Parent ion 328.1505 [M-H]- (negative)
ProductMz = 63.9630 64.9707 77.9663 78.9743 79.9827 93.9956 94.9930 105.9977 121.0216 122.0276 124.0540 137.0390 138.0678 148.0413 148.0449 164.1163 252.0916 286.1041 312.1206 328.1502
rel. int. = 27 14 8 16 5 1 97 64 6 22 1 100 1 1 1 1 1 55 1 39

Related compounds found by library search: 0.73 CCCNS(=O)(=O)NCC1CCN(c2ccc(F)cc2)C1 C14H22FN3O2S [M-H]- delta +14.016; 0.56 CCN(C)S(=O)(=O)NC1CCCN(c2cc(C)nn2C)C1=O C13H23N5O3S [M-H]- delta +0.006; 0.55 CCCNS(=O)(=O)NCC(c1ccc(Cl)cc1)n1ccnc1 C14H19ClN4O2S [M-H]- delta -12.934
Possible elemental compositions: C15H24FN3O2S (+1.4 ppm), C14H26ClF2NO3 (+2.6 ppm), C15H27N3OS2 (-5.4 ppm); 39 CHNOPSFCl formulas within 10 ppm
Anyone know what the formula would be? C15H24FN3O2S
Neutral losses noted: C3H6 (propene) to 286.1041
Functional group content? aniline nitrogen; sulfonamide; benzene ring; piperidine; aryl fluoride
SMILES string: Cc1cc(F)ccc1N1CCCC(NS(=O)(=O)NC(C)C)C1
Instrument: Bruker timsTOF Pro 2
Which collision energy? 40 eV
Collision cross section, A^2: 178.3
